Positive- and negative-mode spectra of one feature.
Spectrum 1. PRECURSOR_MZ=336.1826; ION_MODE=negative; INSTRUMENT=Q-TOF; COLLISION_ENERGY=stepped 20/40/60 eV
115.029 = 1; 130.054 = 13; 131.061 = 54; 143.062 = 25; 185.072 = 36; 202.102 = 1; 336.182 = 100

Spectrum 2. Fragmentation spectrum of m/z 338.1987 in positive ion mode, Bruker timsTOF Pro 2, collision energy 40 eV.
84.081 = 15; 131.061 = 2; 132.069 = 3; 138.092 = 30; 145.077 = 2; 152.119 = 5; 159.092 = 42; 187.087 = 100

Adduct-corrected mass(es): 337.1899 from 336.1826 as [M-H]-, 337.1914 from 338.1987 as [M+H]+.
{"formula": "C19H23N5O", "fragments": "from the [M-H]- precursor, 185.072 C11H9N2O-; 143.062 C9H7N2-; 131.061 C8H7N2-; 130.054 C8H6N2-", "smiles": "O=C(CCCc1nc2ccccc2[nH]1)N1CCCC1Cn1cccn1"}
